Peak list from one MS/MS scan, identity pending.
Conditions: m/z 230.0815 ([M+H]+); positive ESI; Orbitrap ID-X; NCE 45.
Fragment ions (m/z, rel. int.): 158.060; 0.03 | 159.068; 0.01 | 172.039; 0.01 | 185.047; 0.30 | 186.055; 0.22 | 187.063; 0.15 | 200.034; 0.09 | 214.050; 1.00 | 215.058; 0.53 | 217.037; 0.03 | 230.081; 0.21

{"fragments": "215.058 C12H9NO3+; 214.050 C12H8NO3+; 185.047 C11H7NO2+", "neutral_losses": "CH3 (a methyl radical) to 215.058", "formula": "C13H11NO3", "class": "Furanoquinolines", "smiles": "COc1ccc2nc3occc3c(OC)c2c1", "name": "Pteleine", "reported_from": "Vepris nobilis, Melicope semecarpifolia, Drummondita calida and others"}
